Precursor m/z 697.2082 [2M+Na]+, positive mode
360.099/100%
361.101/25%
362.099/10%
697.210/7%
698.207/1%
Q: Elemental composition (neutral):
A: C15H19N3O4S
Q: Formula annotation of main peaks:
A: 360.099 C15H19N3NaO4S+
Q: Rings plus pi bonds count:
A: 8
Q: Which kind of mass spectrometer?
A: Bruker timsTOF Pro 2
Q: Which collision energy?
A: 20 eV
Q: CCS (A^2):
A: 251.7
